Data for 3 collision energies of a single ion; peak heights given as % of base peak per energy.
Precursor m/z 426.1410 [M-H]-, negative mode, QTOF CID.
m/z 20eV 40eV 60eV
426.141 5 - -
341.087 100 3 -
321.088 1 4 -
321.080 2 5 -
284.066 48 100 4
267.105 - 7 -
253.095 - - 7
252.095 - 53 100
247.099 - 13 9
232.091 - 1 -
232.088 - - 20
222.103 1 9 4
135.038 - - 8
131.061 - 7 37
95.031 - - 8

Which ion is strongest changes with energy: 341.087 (C17H14FN4OS-) at the low end, 252.095 (C15H11FN3-) at the high end.
fragments	341.087 C17H14FN4OS-; 284.066 C15H11FN3S-; 252.095 C15H11FN3-; 232.088 C15H10N3-
formula	C21H22FN5O2S
smiles	Cc1ccc(-n2c(SCC(=O)NC(=O)NC(C)C)nnc2-c2ccccc2F)cc1
name	1-(2-{[5-(2-fluorophenyl)-4-(4-methylphenyl)-4H-1,2,4-triazol-3-yl]sulfanyl}acetyl)-3-(propan-2-yl)urea
